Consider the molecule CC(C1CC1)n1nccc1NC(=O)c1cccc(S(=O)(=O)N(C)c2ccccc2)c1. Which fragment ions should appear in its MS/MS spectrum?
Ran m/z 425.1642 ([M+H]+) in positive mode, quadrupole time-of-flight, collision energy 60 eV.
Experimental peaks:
- Medium (5 to 30%): 79.0537 104.0219 104.0249 104.0294 105.0259 110.0408 160.1131 167.0754 171.0742 173.0920 182.0980 210.0989 231.0918 276.1347
- Strong (over 30%): 106.0658 107.0714 107.0755 169.0625 169.0672 187.0752
